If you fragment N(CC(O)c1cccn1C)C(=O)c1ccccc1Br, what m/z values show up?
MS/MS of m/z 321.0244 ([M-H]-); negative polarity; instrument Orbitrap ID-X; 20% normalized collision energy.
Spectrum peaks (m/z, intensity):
above 30% of base peak: [78.9182,165.0661,321.0233]
5-30%: [41.9980]
